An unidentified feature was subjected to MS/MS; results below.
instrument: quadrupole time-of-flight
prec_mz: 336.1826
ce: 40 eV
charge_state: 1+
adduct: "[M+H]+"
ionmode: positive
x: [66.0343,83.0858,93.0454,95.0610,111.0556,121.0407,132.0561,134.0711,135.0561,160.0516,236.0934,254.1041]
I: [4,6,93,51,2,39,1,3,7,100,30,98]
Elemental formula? C19H21N5O
Write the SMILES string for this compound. Cc1cnc(C(=O)Nc2nc3ccccc3n2C2CCCCC2)cn1
What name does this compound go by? N-(1-cyclohexyl-1H-1,3-benzodiazol-2-yl)-5-methylpyrazine-2-carboxamide
